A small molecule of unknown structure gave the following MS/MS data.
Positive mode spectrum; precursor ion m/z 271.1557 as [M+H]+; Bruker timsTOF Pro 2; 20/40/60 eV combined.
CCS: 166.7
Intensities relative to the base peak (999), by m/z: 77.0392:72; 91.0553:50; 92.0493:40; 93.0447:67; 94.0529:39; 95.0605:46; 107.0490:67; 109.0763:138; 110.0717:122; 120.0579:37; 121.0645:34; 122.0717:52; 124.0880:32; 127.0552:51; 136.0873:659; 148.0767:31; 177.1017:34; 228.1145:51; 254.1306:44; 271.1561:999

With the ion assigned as [M+H]+, the free molecule has mass 271.1557 - 1.0073 = 270.1484.
Against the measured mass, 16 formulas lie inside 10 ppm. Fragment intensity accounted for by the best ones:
C15H18N4O +1.3 ppm, 100%
C12H19FN4O2 -2.9 ppm, 100%
C13H23N2O2P -4.8 ppm, 97%
Tied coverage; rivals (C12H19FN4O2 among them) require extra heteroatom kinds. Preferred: C15H18N4O, +1.3 ppm, RDBE 9.
Product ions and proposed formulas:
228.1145 C13H14N3O+, loss of C2H5N
136.0873 C7H10N3+, loss of C8H9NO
122.0717 C6H8N3+, loss of C9H11NO
110.0717 C5H8N3+, loss of C10H11NO
107.0490 C7H7O+, loss of C8H12N4
93.0447 C5H5N2+, loss of C10H14N2O
77.0392 C6H5+, loss of C9H14N4O; phenyl
Annotation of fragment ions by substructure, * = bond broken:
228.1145 *C(CN(*)c1ncncc1C)c1ccc(O)cc1
110.0717 *N(*)c1ncncc1C
107.0490 *C(*)c1ccc(O)cc1
93.0447 *c1ncncc1C
The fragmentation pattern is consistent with Cc1cncnc1N1CCNC(c2ccc(O)cc2)C1, formula C15H18N4O.
